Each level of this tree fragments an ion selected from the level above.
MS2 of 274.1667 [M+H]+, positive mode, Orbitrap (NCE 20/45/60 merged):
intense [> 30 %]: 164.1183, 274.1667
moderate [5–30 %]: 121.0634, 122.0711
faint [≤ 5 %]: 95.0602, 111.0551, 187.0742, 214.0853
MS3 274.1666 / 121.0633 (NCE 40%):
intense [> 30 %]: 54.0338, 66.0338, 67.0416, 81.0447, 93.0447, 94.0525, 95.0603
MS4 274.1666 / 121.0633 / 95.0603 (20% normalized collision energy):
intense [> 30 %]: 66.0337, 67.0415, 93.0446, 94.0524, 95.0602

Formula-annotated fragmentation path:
C14H20N5O+, minus C8H13N2O gives C6H7N3+, minus CN gives C5H7N2+
{"formula": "C14H19N5O", "smiles": "Cc1cc(=O)[nH]c(CNc2cc(CC(C)C)ncn2)n1"}
